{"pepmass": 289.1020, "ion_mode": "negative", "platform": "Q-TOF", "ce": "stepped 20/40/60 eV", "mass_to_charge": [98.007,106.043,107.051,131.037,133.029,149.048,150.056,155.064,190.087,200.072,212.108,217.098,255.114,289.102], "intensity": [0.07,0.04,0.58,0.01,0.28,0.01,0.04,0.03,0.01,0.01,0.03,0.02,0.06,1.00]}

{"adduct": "[M-H]-", "neutral_mass": "290.1089", "precursor_ion": "C15H17N2O2S-", "fragments": "133.029 C8H5O2-; 107.051 C7H7O-; 98.007 C4H4NS-", "formula": "C15H18N2O2S", "rdbe": "8", "groups": "amide; phenol; benzene ring; thiazole", "smiles": "c1ccc(CC(=O)NC(CC)c2ncc(C)s2)c(O)c1", "name": "2-(2-hydroxyphenyl)-N-[1-(5-methyl-1,3-thiazol-2-yl)propyl]acetamide"}
